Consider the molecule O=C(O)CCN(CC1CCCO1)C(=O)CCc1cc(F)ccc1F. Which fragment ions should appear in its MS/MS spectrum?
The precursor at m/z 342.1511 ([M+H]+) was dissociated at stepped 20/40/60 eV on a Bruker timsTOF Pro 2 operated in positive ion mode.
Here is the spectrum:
peaks = [(70.0660,29),(85.0657,72),(96.0813,30),(101.0392,140),(114.0922,403),(121.0458,180),(127.0363,69),(141.0520,399),(156.1030,58),(174.1136,652),(324.1409,106),(342.1515,1000)]
